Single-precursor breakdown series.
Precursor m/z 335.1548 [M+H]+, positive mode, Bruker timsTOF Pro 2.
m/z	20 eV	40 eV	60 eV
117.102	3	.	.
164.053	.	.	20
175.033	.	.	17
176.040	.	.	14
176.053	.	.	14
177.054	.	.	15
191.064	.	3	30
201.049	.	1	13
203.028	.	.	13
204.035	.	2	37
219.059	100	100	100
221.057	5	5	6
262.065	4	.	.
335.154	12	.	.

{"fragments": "219.059 C11H11N2OS+, 204.035 C10H8N2OS+, 203.028 C10H7N2OS+, 201.049 C11H9N2S+, 191.064 C10H11N2S+, 176.053 C10H10NS+, 176.040 C9H8N2S+, 175.033 C9H7N2S+", "formula": "C16H22N4O2S", "smiles": "Cc1cc(C)c(C#N)c(SC(C)C(=O)NC(=O)NCC(C)C)n1"}
